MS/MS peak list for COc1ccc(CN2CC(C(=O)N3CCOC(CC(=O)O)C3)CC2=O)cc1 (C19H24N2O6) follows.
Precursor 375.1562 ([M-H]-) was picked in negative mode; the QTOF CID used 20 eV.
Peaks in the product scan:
**> 30 %** 248.093, 375.157
**5–30 %** 230.083
**≤ 5 %** 144.067, 291.135
